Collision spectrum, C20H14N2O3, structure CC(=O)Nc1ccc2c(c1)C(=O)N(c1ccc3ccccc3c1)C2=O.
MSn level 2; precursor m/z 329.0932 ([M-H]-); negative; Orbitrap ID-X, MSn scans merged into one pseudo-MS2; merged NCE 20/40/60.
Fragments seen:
#m/z|相対強度|帰属
90.0349|117|C6H4N-
115.0302|105|C7H3N2-
117.0458|477|C7H5N2-
160.0277|80|C8H4N2O2-
241.0769|63|C17H9N2-
285.0669|199|C18H9N2O2-
287.0825|999|C18H11N2O2-
329.0930|863|C20H13N2O3-
